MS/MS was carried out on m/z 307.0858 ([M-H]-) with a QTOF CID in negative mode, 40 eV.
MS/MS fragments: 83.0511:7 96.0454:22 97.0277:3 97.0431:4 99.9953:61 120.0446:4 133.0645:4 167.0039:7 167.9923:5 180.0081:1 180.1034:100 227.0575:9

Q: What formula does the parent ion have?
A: C15H16ClN2O3-
Q: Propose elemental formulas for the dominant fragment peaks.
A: 227.0575 C10H12ClN2O2-, 180.1034 C10H14NO2-, 133.0645 C9H9O-, 120.0446 C7H6NO-, 99.9953 C4H3ClN-, 96.0454 C5H6NO-, 83.0511 C5H7O-
Q: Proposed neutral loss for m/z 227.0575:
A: C5H4O
Q: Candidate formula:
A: C15H17ClN2O3
Q: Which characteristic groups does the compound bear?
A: amide; furan; aryl chloride
Q: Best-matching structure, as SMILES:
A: c1[nH]c(C(=O)N(Cc2ccco2)CC2CCCO2)cc1Cl
